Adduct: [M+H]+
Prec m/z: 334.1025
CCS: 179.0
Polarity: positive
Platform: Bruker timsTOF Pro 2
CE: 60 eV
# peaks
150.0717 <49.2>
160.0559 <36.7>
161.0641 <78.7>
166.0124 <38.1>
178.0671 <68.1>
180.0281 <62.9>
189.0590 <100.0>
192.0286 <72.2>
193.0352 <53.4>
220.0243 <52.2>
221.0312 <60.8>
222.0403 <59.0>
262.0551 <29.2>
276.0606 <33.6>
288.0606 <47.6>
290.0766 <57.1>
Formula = C16H16FN3O2S
Smiles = O=C1CCc2cc(-c3csc(N4CCOCC4)n3)c(F)cc2N1
